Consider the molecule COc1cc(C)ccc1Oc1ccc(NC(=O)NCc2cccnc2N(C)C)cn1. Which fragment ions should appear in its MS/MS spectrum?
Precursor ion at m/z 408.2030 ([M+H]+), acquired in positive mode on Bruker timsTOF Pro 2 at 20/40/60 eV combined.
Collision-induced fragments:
strong (>30%): 135.0922 [C8H11N2+] 257.0925 [C14H13N2O3+]
medium (5-30%): 92.0495 [C6H6N+] 122.0731 [C6H8N3+] 123.0919 [C7H11N2+] 152.1189 [C8H14N3+] 225.0659 [C13H9N2O2+] 408.2030 [C22H26N5O3+]
weak (<5%): 91.0541 [C7H7+] 121.0650 [C8H9O+]
CCS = 209.9
